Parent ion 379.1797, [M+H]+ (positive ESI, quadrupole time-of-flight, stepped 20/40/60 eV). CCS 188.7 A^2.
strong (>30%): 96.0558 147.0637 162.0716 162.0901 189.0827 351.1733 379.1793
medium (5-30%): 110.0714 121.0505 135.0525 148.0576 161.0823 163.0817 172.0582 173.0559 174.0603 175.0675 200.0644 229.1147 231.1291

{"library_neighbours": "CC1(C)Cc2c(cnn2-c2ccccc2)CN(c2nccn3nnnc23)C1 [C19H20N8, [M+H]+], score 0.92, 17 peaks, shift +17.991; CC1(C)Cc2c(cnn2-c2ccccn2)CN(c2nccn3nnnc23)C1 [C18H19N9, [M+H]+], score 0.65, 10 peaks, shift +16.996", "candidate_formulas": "C19H19FN8 (+2.0 ppm), C12H28F2N4O5S (-6.4 ppm), C18H26F4N2S (-7.6 ppm), C19H24F2N4S (+9.1 ppm), C22H28ClFO2 (-9.9 ppm); 81 CHNOPSFCl formulas within 10 ppm", "formula": "C19H19FN8", "rdbe": "14", "smiles": "c1(F)ccc(-n2ncc3c2CC(C)(C)CN(c2nccn4nnnc24)C3)cc1"}
